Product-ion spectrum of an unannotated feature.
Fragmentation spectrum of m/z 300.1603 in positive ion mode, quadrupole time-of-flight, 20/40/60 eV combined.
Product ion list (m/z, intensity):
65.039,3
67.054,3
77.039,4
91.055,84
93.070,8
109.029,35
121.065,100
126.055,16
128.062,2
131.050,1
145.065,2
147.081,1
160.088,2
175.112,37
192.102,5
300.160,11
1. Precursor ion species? [M+H]+
2. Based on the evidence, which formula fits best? C18H21NO3
3. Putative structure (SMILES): C1(CNC(=O)c2occc2C)(c2ccccc2OC)CCC1
